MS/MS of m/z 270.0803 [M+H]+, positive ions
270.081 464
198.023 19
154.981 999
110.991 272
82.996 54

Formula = C12H15NO4S
Fragments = 154.981 C6H3O3S+; 110.991 C5H3OS+; 82.996 C4H3S+
Smiles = CN(CC1CCOC1)C(=O)c1ccc(C(=O)O)s1
Instrument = Bruker timsTOF Pro 2
Collision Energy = stepped 20/40/60 eV
Ccs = 157.6
